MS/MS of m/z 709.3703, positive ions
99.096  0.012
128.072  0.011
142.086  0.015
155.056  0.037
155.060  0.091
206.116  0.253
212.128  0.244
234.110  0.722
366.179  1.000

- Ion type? [2M+Na]+
- Provide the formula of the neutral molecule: C19H25N3O3
- Structure, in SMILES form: CCN(CC1CCOC1)C(=O)CCc1nc(-c2ccc(C)cc2)no1
- Instrument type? Bruker timsTOF Pro 2
- Energy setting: 60 eV
- Collision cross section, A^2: 256.4
